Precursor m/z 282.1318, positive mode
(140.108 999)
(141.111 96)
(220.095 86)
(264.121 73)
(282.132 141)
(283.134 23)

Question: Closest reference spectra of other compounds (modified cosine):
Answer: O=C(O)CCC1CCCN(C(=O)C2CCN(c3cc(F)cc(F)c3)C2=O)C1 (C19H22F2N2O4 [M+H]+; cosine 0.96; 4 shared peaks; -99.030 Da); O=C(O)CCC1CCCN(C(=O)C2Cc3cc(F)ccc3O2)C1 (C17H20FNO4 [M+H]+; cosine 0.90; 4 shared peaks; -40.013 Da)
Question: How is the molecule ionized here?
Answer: [M+H]+
Question: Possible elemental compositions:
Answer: C15H20FNOS (-1.6 ppm), C12H18F3NO3 (+2.3 ppm), C10H15F4N5 (-6.5 ppm); 15 CHNOPSFCl formulas within 10 ppm
Question: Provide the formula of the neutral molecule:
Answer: C12H18F3NO3
Question: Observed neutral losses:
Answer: H2O (water) to 264.121
Question: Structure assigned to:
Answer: 3-[1-(3,3,3-trifluoro-2-methylpropanoyl)piperidin-3-yl]propanoic acid
Question: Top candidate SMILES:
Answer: CC(C(=O)N1CCCC(CCC(=O)O)C1)C(F)(F)F
Question: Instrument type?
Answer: Bruker timsTOF Pro 2
Question: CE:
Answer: 20 eV
Question: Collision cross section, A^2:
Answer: 153.5
